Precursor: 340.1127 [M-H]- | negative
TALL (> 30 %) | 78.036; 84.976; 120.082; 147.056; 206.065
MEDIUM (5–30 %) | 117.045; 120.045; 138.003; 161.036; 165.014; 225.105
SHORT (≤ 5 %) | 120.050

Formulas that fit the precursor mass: C18H19N3O2S (+0.5 ppm), C26H15N (-1.4 ppm), C13H20ClN7S (+3.0 ppm), C12H22Cl2FN5O (+4.2 ppm); 61 CHNOPSFCl formulas within 10 ppm
Give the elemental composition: C18H19N3O2S
Identify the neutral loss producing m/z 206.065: C7H6N2O
Structural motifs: amide; thioether; benzene ring; pyridine
What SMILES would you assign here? Cc1cccc(NC(=O)C2CSCN2C(=O)c2ccncc2)c1C
Which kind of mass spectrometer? Bruker timsTOF Pro 2
Which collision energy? 40 eV
Collision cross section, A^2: 181.4
